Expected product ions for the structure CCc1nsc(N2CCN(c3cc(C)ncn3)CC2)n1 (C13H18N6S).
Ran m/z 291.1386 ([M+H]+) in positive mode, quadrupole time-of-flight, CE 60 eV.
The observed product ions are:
strong (>30%): 204.125 162.103 [C9H12N3+] 136.087 [C7H10N3+] 134.072 [C7H8N3+] 122.072 [C6H8N3+] 109.077 92.050
medium (5-30%): 127.033 [C5H7N2S+] 108.068 100.022 95.061 [C5H7N2+] 93.045 [C5H5N2+]
Collision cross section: 171.8
